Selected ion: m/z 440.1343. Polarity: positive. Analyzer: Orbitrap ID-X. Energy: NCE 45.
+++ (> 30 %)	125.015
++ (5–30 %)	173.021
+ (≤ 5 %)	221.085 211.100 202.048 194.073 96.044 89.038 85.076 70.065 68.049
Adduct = [M+H]+
Formula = C21H21ClF3N3O2
Fragments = 173.021 C8H4F3O+, 125.015 C7H6Cl+
Smiles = O=C(CNC(=O)c1cccc(C(F)(F)F)c1)NC1CCN(Cc2ccc(Cl)cc2)C1
Name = CCR2 antagonist 4
